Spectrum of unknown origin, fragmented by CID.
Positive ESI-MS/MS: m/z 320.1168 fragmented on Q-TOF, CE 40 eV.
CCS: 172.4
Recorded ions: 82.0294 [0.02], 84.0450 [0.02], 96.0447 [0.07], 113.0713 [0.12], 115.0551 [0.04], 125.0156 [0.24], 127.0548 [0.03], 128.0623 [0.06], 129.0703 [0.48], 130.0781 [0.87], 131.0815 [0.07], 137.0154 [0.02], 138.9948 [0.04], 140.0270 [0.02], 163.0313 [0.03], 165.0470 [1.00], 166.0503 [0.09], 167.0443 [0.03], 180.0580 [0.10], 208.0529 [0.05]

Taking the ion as [M+H]+, the neutral mass is 320.1168 - 1.0073 = 319.1095 Da.
Taking C16H18ClN3O2 from the 54 candidates at 10 ppm (+2.4 ppm error, RDBE 9).
My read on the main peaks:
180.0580 C10H11ClN+, loss of C6H8N2O2
165.0470 C10H10Cl+, loss of C6H9N3O2
130.0781 C10H10+, loss of C6H9ClN3O2
129.0703 C10H9+, loss of C6H10ClN3O2
125.0156 C7H6Cl+, loss of C9H13N3O2; chlorobenzyl
113.0713 C5H9N2O+, loss of C11H10ClNO
96.0447 C5H6NO+, loss of C11H13ClN2O
Product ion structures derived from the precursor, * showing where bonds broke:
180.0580 *N1CCCC1c1cccc(Cl)c1
165.0470 *CCCC(*)c1cccc(Cl)c1
125.0156 *C(*)c1cccc(Cl)c1
113.0713 *NCc1cc(C)on1
Which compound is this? 2-(3-chlorophenyl)-N-[(5-methyl-1,2-oxazol-3-yl)methyl]pyrrolidine-1-carboxamide, C16H18ClN3O2, SMILES Cc1cc(CNC(=O)N2CCCC2c2cccc(Cl)c2)no1.
